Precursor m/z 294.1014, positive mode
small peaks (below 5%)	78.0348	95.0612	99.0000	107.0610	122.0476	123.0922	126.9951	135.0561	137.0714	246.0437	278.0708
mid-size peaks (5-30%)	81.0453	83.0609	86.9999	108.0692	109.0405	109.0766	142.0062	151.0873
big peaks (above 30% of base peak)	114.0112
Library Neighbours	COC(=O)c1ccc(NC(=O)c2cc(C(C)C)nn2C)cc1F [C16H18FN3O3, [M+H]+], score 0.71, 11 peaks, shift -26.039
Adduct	[M+H]+
Formula	C14H16ClN3O2
Precursor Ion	C14H17ClN3O2+
Fragments	142.0062 C6H5ClNO+; 114.0112 C5H5ClN+; 109.0766 C6H9N2+; 109.0405 C5H5N2O+; 83.0609 C4H7N2+
Groups	amide; phenol; benzene ring; pyrazole; aryl chloride
Smiles	CC(C)c1cc(C(=O)Nc2ccc(Cl)cc2O)n(C)n1
Instrument	Bruker timsTOF Pro 2
Collision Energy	60 eV
Ccs	174.2
